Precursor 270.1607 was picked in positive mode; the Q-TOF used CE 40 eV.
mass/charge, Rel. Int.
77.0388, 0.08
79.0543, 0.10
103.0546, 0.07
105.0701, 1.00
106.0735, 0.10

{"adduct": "[M+H]+", "precursor_ion": "C16H20N3O+", "formula": "C16H19N3O", "smiles": "Cc1ccc(CNc2oc(CC(C)C)nc2C#N)cc1"}
